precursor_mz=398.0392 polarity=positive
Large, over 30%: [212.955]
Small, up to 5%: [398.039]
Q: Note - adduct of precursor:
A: [M+H-H2O]+
Q: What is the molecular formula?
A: C20H18BrNO4
Q: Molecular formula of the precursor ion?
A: C20H17BrNO3+
Q: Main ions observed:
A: 212.955 C8H6BrO2+
Q: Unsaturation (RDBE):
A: 12
Q: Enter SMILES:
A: c1(-c2ccco2)ccc(C(O)CNC(=O)c2cc(OC)ccc2Br)cc1
Q: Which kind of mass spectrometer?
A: Orbitrap ID-X
Q: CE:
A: NCE 20%
